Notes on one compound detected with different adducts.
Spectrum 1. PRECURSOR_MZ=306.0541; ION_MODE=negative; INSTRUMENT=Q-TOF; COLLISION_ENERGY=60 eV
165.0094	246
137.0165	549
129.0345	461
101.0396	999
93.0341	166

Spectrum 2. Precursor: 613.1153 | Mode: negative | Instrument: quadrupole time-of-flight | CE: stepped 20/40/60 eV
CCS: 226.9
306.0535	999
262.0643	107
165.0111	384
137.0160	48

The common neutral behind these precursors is 307.0614 from 306.0541 as [M-H]-, 307.0613 from 613.1153 as [2M-H]-.
- Provide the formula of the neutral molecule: C15H14ClNO4
- Which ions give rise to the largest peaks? from the [2M-H]- precursor, 306.0535 C15H13ClNO4-, 262.0643 C14H13ClNO2-, 165.0111 C9H6ClO-, 137.0160 C8H6Cl-
- Which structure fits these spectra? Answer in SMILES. Cc1c(C(=O)N2CCC(C(=O)O)C2)oc2ccc(Cl)cc12
